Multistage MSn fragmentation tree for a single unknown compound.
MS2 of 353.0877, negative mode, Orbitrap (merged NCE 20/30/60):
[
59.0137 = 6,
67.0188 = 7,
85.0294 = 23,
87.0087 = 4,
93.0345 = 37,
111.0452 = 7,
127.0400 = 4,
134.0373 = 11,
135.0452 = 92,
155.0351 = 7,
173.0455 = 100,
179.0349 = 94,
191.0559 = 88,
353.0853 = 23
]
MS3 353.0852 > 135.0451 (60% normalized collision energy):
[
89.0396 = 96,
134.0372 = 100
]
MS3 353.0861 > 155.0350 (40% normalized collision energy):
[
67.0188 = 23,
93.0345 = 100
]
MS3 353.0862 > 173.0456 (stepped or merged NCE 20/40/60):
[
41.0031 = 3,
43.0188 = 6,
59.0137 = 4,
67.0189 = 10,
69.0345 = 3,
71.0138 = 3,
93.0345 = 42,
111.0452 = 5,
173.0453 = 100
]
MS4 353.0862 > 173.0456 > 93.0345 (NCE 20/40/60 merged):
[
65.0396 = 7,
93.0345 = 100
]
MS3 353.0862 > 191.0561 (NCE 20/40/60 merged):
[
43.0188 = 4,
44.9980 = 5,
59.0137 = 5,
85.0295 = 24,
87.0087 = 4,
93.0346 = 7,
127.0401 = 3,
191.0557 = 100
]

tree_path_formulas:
C16H17O9- -(C8H10O7)-> C8H7O2-
C16H17O9- -(C9H10O5)-> C7H7O4-
C16H17O9- -(C9H8O4)-> C7H9O5- -(CH4O4)-> C6H5O-
C16H17O9- -(C9H6O3)-> C7H11O6-
{"adduct": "[M-H]-", "formula": "C16H18O9", "class": "Organooxygen compounds / Alcohols and polyols", "smiles": "O=C(C=Cc1ccc(O)c(O)c1)OC1C(O)CC(O)(C(=O)O)CC1O", "reported_from": "Prunus domestica, Morus alba and others"}
